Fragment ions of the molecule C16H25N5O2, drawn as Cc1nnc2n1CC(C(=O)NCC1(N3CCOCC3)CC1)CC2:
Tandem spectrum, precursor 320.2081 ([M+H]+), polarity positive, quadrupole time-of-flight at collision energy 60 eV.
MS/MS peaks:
# 30-100%
136.087 164.082
# 5-30%
78.035 95.061 96.056 97.064 100.076 110.072 112.076 124.087 128.108 140.107
